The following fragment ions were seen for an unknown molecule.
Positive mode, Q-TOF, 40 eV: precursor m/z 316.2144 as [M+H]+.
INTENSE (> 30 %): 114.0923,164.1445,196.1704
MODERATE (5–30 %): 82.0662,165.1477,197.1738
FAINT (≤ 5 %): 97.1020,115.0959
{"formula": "C17H25N5O", "smiles": "C1(CCN2CC(OC)CC2c2nnc3cnccn23)CCCC1"}
